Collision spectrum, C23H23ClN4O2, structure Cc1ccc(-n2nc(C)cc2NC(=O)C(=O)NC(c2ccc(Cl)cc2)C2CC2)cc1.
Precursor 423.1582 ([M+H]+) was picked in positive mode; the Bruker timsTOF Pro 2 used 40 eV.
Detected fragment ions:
129.0707|5 = C10H9+
130.0782|8 = C10H10+
145.0771|2
165.0472|9 = C10H10Cl+
173.0713|3
214.0983|100 = C12H12N3O+
